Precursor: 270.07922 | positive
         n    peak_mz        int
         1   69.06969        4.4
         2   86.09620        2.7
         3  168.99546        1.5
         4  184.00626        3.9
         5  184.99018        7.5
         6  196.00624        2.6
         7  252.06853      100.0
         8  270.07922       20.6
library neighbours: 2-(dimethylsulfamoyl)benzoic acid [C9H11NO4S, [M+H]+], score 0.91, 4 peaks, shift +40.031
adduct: [M+H]+
formula: C12H15NO4S
fragments: 252.06853 C12H14NO3S+, 184.99018 C7H5O4S+, 184.00626 C7H6NO3S+, 69.06969 C5H9+
smiles: O=C(O)c1ccccc1S(=O)(=O)N1CCCCC1
instrument: Orbitrap ID-X
collision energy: NCE 15%
